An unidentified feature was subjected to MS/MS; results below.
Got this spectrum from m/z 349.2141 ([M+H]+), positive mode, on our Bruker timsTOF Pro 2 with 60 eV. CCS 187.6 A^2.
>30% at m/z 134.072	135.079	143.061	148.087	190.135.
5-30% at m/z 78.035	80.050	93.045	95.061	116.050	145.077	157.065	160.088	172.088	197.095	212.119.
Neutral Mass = 348.2062
Fragments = 212.119 C13H14N3+; 190.135 C11H16N3+; 172.088 C10H10N3+; 157.065 C9H7N3+; 148.087 C8H10N3+; 143.061 C9H7N2+; 135.079 C7H9N3+; 134.072 C7H8N3+
Formula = C20H24N6
Smiles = Cc1ccc2ncnc(N3CCCC3c3nnc4n3CCCCC4)c2c1
